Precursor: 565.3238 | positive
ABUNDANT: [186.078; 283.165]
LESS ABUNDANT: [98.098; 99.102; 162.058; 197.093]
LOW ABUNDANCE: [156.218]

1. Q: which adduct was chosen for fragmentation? [2M+H]+
2. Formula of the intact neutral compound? C14H22N2O4
3. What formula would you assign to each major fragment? 283.165 C14H23N2O4+, 197.093 C9H13N2O3+, 186.078 C8H12NO4+, 99.102 C6H13N+, 98.098 C6H12N+
4. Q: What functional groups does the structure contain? carboxylic acid; amide; lactam
5. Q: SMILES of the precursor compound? C1CCCC1N1CC(C(=O)N(C)CCC(=O)O)CC1=O
6. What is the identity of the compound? 3-[1-(1-cyclopentyl-5-oxopyrrolidin-3-yl)-N-methylformamido]propanoic acid
7. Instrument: Bruker timsTOF Pro 2
8. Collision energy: 40 eV
9. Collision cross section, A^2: 222.7
